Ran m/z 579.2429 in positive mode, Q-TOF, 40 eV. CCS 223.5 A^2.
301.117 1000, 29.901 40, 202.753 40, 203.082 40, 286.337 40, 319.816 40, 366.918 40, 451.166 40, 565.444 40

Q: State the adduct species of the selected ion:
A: [2M+Na]+
Q: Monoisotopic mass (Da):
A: 278.1267
Q: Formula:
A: C14H18N2O4
Q: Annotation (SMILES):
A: CC1(C(=O)O)CCN(C(=O)CCn2ccccc2=O)C1
